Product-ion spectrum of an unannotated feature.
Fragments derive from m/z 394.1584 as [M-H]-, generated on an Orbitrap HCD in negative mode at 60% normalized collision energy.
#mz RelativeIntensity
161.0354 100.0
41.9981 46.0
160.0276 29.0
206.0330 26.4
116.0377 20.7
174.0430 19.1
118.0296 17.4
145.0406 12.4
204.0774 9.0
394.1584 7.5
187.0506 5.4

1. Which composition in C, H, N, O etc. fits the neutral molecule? C22H22FN3O3
2. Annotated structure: O=C(c1ccc(F)cc1)C1CCN(CCn2c(=O)[nH]c3ccccc3c2=O)CC1
3. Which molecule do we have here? Ketanserin
